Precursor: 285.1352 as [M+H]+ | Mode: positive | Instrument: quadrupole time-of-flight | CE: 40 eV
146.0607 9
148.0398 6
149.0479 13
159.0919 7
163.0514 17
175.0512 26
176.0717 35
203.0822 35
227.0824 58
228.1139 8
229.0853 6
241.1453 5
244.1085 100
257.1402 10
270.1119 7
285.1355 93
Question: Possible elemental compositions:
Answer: C15H16N4O2 (+2.1 ppm), C12H20ClF3N2 (+4.3 ppm), C10H16F4N4O (+6.7 ppm), C12H22F2O3S (+7.6 ppm); 25 CHNOPSFCl formulas within 10 ppm
Question: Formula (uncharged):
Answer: C15H16N4O2
Question: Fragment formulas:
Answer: 270.1119 C14H14N4O2+, 257.1402 C14H17N4O+, 163.0514 C8H7N2O2+
Question: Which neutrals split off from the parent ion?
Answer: CH3 (a methyl radical) to 270.1119, CO (carbon monoxide) to 257.1402
Question: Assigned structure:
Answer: Cc1nc(C)c(C)c(Nc2ccc3c(c2)oc(=O)n3C)n1
